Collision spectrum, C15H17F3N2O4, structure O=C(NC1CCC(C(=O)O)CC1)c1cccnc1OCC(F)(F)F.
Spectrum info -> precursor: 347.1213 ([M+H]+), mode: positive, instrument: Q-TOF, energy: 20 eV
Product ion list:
msms = [(81.070, 3), (109.066, 3), (204.028, 18), (221.054, 66), (301.116, 19), (329.111, 5), (347.122, 100)]
Collision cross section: 177.9
